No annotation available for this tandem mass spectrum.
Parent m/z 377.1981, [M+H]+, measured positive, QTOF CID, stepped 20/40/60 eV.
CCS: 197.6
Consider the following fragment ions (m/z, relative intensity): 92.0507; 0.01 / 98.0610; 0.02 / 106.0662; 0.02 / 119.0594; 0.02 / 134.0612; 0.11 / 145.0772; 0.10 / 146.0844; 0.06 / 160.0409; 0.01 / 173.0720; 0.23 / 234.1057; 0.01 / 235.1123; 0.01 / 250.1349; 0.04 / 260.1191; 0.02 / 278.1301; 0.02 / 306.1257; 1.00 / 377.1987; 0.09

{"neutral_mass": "376.1899", "precursor_ion": "C22H25N4O2+", "formula": "C22H24N4O2", "rdbe": "13", "groups": "amide, aniline nitrogen, benzene ring, pyridine, pyrrolidine, pyrimidine", "name": "9-methyl-2-({[2-methyl-4-(pyrrolidine-1-carbonyl)phenyl]amino}methyl)-4H-pyrido[1,2-a]pyrimidin-4-one", "smiles": "Cc1cc(C(=O)N2CCCC2)ccc1NCc1cc(=O)n2cccc(C)c2n1"}
